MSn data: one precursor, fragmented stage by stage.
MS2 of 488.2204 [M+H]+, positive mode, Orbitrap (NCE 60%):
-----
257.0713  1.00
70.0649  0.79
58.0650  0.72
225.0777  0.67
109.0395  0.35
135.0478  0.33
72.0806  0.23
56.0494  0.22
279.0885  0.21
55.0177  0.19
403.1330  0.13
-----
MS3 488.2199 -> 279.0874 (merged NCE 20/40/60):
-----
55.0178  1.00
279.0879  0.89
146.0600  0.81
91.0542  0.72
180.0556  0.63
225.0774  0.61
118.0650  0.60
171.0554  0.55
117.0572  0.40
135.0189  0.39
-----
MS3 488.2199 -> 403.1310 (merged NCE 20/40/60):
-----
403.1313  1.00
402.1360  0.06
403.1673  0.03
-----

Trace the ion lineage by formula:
C26H27FN7O2+ -(C11H16FN3)-> C15H11N4O2+
C26H27FN7O2+ -(C5H11N)-> C21H16FN6O2+
1. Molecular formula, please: C26H26FN7O2
2. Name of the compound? Avitinib
3. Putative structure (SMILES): C=CC(=O)Nc1cccc(Oc2nc(Nc3ccc(N4CCN(C)CC4)c(F)c3)nc3[nH]ccc23)c1
